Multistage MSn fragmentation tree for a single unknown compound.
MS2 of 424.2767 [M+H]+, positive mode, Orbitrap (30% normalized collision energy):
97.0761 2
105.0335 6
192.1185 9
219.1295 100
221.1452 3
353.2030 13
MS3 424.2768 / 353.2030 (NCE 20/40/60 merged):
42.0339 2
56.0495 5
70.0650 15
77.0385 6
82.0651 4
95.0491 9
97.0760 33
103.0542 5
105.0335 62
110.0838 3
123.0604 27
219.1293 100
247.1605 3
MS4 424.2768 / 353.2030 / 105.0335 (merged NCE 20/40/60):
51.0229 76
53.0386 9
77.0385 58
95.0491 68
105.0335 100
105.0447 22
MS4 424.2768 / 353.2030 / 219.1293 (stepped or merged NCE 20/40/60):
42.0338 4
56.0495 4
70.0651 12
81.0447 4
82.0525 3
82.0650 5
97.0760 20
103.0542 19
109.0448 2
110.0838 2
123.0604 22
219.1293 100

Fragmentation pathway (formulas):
C26H35FN3O+, minus C4H9N gives C22H26FN2O+, minus C15H21FN2 gives C7H5O+
C26H35FN3O+, minus C4H9N gives C22H26FN2O+, minus C9H10O gives C13H16FN2+
{"formula": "C26H34FN3O", "smiles": "CC(CN1CCN(CC(c2ccc(F)cc2)N2CCCC2)CC1)C(=O)c1ccccc1"}
